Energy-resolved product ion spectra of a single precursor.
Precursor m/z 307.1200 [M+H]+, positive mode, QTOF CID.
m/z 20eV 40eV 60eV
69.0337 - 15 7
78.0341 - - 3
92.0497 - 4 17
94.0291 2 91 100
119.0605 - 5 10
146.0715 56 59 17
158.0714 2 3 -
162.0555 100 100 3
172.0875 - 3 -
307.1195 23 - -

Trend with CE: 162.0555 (C9H8NO2+) dominant early, 94.0291 (C5H4NO+) dominant late.
Formula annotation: C17H14N4O2
Predicted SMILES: Cc1oc(-c2ccco2)nc1Cn1ccnc1-c1ccccn1
